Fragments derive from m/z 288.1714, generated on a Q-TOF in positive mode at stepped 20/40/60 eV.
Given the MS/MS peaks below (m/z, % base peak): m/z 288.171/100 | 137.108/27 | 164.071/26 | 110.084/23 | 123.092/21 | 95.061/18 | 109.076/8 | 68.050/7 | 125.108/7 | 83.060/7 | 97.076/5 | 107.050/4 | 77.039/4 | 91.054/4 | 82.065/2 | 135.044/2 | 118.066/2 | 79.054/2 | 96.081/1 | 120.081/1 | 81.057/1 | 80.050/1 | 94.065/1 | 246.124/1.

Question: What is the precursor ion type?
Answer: [M+H]+
Question: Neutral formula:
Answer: C16H21N3O2
Question: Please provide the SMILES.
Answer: Cc1cc(C(=O)O)ccc1NCc1cn(C)nc1C(C)C
